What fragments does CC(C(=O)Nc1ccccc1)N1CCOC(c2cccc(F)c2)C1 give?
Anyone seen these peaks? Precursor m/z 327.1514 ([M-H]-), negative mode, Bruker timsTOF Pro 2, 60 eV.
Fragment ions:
ProductMz|I
75.0232|8
75.0263|3
92.0505|100
95.0299|30
109.0478|3
116.0485|5
118.0642|2
123.0584|3
131.0363|21
134.0398|3
135.0607|5
137.0394|8
146.0607|59
147.0599|2
147.0807|2
150.0693|3
Collision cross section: 182.9
